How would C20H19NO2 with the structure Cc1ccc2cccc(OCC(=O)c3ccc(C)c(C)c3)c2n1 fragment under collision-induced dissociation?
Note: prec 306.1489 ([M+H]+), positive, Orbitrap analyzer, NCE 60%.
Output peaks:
Abundant	159.0675 [C10H9NO+]
Less abundant	131.0726 [C9H9N+]; 119.0852 [C9H11+]; 172.0755 [C11H10NO+]
Low abundance	91.0539 [C7H7+]; 133.0645 [C9H9O+]; 160.0753 [C10H10NO+]; 130.0649 [C9H8N+]
